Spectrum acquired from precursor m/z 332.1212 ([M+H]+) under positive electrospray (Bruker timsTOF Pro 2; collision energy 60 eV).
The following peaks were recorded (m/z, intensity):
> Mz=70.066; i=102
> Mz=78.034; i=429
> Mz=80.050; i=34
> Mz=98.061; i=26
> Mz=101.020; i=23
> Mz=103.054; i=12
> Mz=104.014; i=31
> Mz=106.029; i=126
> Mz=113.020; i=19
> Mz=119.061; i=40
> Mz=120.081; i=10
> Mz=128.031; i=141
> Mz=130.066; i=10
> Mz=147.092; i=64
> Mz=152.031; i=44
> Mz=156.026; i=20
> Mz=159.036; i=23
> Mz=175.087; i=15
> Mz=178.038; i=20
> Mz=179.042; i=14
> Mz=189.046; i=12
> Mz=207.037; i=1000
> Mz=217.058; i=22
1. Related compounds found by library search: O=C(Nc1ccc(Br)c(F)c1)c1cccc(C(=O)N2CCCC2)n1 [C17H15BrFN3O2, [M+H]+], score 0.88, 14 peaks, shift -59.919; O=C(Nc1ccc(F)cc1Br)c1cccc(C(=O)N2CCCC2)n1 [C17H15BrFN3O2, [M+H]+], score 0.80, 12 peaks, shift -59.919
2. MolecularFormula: C17H15F2N3O2
3. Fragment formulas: 128.031 C6H4F2N+; 119.061 C7H7N2+; 70.066 C4H8N+
4. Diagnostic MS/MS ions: 70.066 = pyrrolinium (proline/pyrrolidine immonium)
5. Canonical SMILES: O=C(Nc1ccc(F)c(F)c1)c1cccc(C(=O)N2CCCC2)n1
